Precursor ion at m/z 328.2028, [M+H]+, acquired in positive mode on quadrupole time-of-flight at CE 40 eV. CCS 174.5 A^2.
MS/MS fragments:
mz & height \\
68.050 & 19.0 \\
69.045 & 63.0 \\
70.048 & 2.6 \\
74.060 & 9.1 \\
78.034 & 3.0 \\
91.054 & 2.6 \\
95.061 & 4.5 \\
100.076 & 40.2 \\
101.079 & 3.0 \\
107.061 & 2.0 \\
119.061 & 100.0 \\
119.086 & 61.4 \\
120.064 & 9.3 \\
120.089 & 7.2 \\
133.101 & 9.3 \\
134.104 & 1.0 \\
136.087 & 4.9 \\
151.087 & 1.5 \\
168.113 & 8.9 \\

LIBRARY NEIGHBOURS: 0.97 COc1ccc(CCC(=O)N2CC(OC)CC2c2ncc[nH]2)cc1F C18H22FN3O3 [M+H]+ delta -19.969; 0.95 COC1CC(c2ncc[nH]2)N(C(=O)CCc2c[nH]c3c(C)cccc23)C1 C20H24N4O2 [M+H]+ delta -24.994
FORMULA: C19H25N3O2
FRAGMENTS: 119.086 C9H11+; 119.061 C7H7N2+; 69.045 C3H5N2+
RDBE: 9
GROUPS: amide; methoxy; benzene ring; pyrrolidine; imidazole
SMILES: COC1CC(c2ncc[nH]2)N(C(=O)CCc2ccc(C)cc2C)C1
